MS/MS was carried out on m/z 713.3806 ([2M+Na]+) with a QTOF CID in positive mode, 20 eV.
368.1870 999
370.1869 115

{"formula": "C17H31NO4S", "precursor_ion": "C34H62N2NaO8S2+", "fragments": "368.1870 C17H31NNaO4S+"}
